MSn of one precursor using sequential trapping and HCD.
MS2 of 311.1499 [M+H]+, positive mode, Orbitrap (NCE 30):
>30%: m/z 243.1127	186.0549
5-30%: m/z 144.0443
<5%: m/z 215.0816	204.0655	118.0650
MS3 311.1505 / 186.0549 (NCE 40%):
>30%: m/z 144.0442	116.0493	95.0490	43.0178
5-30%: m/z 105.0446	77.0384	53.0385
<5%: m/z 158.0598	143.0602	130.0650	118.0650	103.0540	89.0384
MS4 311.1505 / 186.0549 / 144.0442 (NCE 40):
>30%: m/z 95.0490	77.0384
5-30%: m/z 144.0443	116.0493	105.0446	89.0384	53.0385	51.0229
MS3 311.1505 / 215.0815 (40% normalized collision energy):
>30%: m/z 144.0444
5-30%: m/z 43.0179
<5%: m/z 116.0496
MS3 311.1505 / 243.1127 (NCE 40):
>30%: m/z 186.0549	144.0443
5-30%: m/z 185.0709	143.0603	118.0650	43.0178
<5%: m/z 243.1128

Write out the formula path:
C17H19N4O2+, minus C6H11N3 gives C11H8NO2+, minus C2H2O gives C9H6NO+
C17H19N4O2+, minus C5H8N2 gives C12H11N2O2+
C17H19N4O2+, minus C3H4N2 gives C14H15N2O2+
{"formula": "C17H18N4O2", "name": "N-[3-(1H-imidazol-1-yl)propyl]-5-methyl-3-phenyl-1,2-oxazole-4-carboxamide", "smiles": "Cc1onc(-c2ccccc2)c1C(=O)NCCCn1ccnc1"}
